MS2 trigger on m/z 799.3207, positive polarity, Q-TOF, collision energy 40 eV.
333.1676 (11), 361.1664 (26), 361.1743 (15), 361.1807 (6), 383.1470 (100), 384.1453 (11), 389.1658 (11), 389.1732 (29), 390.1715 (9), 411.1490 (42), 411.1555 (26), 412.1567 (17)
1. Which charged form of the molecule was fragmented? [2M+Na]+
2. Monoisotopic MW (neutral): 388.1648
3. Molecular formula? C21H20N6O2
4. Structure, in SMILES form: O=C(Cn1nnc(-c2ccccc2)n1)N1c2ccccc2NC(=O)C12CCCC2
